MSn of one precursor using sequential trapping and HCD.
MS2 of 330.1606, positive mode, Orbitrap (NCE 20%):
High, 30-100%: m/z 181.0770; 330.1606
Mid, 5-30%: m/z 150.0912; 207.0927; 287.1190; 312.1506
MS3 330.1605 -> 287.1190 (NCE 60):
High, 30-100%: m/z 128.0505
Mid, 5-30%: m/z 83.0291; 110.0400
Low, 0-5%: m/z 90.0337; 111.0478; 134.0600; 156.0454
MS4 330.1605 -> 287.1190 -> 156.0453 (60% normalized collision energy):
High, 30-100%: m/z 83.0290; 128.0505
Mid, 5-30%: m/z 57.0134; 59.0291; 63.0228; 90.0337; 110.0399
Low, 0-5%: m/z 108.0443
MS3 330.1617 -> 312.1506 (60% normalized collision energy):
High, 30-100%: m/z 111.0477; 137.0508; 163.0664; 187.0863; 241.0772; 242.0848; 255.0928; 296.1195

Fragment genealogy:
C18H21FN3O2+ -(C2H5N)-> C16H16FN2O2+
C18H21FN3O2+ -(H2O)-> C18H19FN3O+
adduct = [M+H]+
formula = C18H20FN3O2
smiles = COc1ccccc1N1CCN(C(=O)c2ccc(F)c(C)n2)CC1
